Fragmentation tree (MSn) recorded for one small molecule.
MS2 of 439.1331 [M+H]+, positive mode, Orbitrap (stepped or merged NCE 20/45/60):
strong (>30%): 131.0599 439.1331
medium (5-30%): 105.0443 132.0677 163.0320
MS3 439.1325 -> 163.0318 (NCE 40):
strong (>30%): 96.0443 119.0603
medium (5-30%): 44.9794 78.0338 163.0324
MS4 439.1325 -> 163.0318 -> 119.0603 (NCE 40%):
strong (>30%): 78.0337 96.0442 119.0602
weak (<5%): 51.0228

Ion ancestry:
C24H19N6OS+ -(C16H12N4O)-> C8H7N2S+ -(CS)-> C7H7N2+
What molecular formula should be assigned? C24H18N6OS
Molecular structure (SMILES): COc1ccc(-c2nc3ccccc3c3nnc(SCc4cn5ccccc5n4)n23)cc1
Compound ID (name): 3-[({IMIDAZO[1,2-A]PYRIDIN-2-YL}METHYL)SULFANYL]-5-(4-METHOXYPHENYL)-[1,2,4]TRIAZOLO[4,3-C]QUINAZOLINE
